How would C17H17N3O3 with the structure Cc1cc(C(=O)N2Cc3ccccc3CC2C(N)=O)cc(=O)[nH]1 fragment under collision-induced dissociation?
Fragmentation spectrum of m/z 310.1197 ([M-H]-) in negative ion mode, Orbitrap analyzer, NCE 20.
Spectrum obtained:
+ (≤ 5 %): [292.1090	249.1029	158.0607	136.0399]
++ (5–30 %): [293.0928	267.1134	251.0820	201.0665	151.0507	108.0451	41.9981]
+++ (> 30 %): [310.1193]
